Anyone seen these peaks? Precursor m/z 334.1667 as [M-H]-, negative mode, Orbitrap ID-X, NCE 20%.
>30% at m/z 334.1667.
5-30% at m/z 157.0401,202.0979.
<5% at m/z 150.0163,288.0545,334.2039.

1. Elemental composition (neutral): C19H21N5O
2. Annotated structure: O=C(Cc1[nH]nc2ccccc12)Nc1cc(C2CC3CCC2C3)[nH]n1
